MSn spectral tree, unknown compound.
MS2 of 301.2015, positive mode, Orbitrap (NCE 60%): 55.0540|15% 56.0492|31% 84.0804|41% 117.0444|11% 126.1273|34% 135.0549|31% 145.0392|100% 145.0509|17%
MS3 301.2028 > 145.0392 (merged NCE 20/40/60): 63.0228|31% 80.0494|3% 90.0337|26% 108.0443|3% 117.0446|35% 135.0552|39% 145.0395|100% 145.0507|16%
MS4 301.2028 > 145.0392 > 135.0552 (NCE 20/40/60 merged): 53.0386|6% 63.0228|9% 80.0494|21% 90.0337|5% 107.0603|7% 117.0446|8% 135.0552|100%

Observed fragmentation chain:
C17H25N4O+ -(C9H20N2)-> C8H5N2O+
- Precursor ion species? [M+H]+
- Suggest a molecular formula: C17H24N4O
- Structure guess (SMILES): CC(C)N1CCC(N(C)C(=O)c2cnc3[nH]ccc3c2)CC1
